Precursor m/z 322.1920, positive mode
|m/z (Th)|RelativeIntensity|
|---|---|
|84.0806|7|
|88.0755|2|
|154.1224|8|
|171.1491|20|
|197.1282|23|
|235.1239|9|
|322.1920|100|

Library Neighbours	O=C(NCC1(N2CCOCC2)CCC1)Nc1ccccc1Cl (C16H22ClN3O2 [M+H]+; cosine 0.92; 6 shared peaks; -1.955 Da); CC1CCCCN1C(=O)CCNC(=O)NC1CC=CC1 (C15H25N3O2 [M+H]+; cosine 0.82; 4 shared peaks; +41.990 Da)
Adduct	[M+H]+
Neutral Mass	321.1853
Formula	C17H24FN3O2
Fragments	235.1239 C13H16FN2O+, 197.1282 C10H17N2O2+, 171.1491 C9H19N2O+, 154.1224 C9H16NO+, 84.0806 C5H10N+
Smiles	O=C(NCc1ccc(F)cc1)NCC1(N2CCOCC2)CCC1
Instrument	Orbitrap ID-X
Collision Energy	NCE 20%
